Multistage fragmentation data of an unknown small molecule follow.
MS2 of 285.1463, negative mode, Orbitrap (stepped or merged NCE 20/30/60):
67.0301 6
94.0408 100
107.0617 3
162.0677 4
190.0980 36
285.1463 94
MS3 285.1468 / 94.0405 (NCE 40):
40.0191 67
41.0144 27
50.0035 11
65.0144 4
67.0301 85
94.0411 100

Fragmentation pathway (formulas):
C14H17N6O-, minus C10H13N3O gives C4H4N3-
Ionization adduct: [M-H]-
Write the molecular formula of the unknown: C14H18N6O
Structure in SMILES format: Cc1cc(=O)[nH]c(N2CCCC(Nc3cnccn3)C2)n1
